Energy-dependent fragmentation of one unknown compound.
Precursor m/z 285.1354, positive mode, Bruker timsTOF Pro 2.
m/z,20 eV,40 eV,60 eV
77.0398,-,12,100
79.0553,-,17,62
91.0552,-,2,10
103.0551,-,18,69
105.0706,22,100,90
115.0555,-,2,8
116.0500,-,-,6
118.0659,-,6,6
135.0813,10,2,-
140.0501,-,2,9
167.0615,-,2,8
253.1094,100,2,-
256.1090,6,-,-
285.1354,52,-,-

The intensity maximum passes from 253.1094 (C14H13N4O+) at low energy to 77.0398 (C6H5+) at high energy.
Precursor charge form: [M+H]+
Annotate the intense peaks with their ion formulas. 253.1094 C14H13N4O+, 105.0706 C8H9+, 103.0551 C8H7+, 79.0553 C6H7+, 77.0398 C6H5+
What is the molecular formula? C15H16N4O2
Structure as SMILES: COCc1cccc(CNc2ncnc3onc(C)c23)c1
